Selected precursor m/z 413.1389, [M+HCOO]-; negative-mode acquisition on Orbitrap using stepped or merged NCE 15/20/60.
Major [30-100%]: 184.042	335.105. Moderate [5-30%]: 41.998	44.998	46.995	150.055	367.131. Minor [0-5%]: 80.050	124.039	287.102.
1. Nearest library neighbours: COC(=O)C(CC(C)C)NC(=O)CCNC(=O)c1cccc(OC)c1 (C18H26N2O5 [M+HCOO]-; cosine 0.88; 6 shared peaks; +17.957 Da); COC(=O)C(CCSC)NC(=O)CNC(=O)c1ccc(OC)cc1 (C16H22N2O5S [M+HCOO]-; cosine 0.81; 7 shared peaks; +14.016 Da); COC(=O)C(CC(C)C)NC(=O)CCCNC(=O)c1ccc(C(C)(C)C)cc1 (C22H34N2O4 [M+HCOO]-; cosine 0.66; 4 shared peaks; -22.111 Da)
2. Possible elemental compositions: C17H24N2O5S (+0.3 ppm), C16H26ClFO6 (+1.4 ppm), C10H19ClF2N10O (+1.9 ppm), C20H20F4O2 (+2.0 ppm), C10H21F5N6OS (-2.9 ppm); 51 CHNOPSFCl formulas within 5 ppm
3. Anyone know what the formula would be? C17H24N2O5S
4. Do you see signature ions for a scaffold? 41.998 = cyanate
5. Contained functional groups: ester; amide; methoxy; thioether; benzene ring
6. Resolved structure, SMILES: COC(=O)C(CCSC)NC(=O)CCNC(=O)c1cccc(OC)c1
7. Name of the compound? methyl N-((3-methoxyphenyl)carbonyl)-beta-alanylmethioninate
